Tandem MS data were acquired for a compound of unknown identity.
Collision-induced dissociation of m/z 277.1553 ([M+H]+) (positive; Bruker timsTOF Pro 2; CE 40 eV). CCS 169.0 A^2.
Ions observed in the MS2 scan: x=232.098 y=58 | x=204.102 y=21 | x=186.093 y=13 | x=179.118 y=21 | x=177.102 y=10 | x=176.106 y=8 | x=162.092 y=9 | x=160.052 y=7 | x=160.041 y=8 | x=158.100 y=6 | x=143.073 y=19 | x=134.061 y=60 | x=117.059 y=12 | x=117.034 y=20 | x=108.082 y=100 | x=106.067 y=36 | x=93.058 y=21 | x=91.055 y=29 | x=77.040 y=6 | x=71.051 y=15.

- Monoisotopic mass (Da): 276.1474
- Any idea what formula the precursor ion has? C15H21N2O3+
- Fragment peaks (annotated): 232.098 C13H14NO3+; 134.061 C8H8NO+; 108.082 C7H10N+
- Assign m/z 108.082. C7H10N+
- In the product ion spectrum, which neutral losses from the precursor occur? C2H7N (dimethylamine or ethylamine) to 232.098
- Which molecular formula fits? C15H20N2O3
- Calculate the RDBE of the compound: 7
- Detected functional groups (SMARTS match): amide; benzene ring
- Inferred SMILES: CCNC(=O)c1ccc(C)c(NC(=O)C2CCCO2)c1
- Title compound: (2R)-N-[5-(ethylcarbamoyl)-2-methylphenyl]oxolane-2-carboxamide
